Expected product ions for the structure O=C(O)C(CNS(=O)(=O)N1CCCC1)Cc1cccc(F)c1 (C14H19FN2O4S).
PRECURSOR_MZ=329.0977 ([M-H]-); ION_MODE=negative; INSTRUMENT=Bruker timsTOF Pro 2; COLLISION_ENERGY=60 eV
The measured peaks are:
63.9626   0.03 [O2S-], 77.9663   0.09 [NO2S-], 78.9740   0.40 [HNO2S-], 79.9583   1.00 [O3S-], 80.9656   0.28
96.9599   0.04 [HO4S-], 107.9771   0.59, 109.0457   0.02 [C7H6F-], 149.0391   0.12 [C4H9N2O2S-]
CCS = 174.0
